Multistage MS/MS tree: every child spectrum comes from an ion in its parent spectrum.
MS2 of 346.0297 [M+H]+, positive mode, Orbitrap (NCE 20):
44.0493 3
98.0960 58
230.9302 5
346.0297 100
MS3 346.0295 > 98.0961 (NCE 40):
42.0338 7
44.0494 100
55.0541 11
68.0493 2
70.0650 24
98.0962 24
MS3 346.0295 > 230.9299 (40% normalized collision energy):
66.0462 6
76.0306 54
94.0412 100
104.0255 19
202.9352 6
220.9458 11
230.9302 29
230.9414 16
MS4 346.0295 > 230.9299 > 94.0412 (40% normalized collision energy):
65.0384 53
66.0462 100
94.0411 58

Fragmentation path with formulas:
C13H17INO2+ -(C7H5IO2)-> C6H12N+
C13H17INO2+ -(C6H13NO)-> C7H4IO+
Determine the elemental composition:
C13H16INO2
Structural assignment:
CN1CCC(OC(=O)c2ccccc2I)CC1
